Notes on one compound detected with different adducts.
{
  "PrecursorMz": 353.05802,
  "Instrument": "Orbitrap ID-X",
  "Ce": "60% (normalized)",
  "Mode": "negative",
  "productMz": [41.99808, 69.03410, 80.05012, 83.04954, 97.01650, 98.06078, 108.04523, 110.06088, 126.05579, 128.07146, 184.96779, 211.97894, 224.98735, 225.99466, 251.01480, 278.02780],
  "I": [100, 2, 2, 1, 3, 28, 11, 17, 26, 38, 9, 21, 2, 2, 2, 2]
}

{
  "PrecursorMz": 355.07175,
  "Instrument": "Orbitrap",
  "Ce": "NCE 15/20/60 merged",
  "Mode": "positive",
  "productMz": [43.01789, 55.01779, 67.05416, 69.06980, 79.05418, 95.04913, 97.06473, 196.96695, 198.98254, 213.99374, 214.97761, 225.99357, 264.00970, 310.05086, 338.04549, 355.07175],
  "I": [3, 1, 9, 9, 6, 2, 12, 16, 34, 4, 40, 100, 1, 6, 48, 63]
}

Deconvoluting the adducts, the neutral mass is 354.0653 from 353.05802 as [M-H]-; 354.0645 from 355.07175 as [M+H]+.
Formula	C15H16Cl2N4O2
Fragments	from the [M-H]- precursor, 211.97894 C8H4Cl2N3-; 128.07146 C6H10NO2-; 126.05579 C6H8NO2-; 98.06078 C5H8NO-; 41.99808 CNO-
Smiles	NC(=O)C1(CNc2cnc3cc(Cl)c(Cl)cc3n2)CCOCC1
